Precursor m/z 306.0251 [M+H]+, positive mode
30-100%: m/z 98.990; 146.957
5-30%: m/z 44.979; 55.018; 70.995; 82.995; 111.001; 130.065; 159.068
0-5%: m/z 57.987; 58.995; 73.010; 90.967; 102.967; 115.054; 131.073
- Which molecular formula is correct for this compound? C14H11NO3S2
- Present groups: benzene ring, pyridine, thiophene
- 2D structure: Cc1cc(=O)n(S(=O)(=O)c2cccs2)c2ccccc12
- Instrument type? Orbitrap ID-X
- Energy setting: 60% (normalized)
